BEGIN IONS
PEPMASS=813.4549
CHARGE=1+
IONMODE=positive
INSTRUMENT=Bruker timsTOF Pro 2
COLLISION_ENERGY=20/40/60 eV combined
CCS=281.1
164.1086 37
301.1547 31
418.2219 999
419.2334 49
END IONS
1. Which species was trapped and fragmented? [2M+Na]+
2. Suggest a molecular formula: C22H29N5O2
3. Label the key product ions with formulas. 418.2219 C22H29N5NaO2+, 164.1086 C10H14NO+
4. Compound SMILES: COc1ccnc(NC2CCN(C(=O)NCC3(c4ccccc4C)CC3)CC2)n1
